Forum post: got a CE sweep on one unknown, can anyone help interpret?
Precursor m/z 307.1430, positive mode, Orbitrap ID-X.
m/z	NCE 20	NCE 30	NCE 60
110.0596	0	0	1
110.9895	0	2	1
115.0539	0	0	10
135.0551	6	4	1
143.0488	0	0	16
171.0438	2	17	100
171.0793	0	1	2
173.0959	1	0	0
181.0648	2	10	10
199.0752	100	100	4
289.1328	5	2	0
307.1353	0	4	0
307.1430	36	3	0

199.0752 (C13H11O2+) is most intense at low collision energy but is overtaken by 171.0438 (C11H7O2+) at high collision energy.
Question: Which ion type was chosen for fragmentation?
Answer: [M+H]+
Question: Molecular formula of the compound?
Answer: C19H18N2O2
Question: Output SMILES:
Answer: CCOc1ccc2ccccc2c1C(=O)Nc1cc(C)ccn1
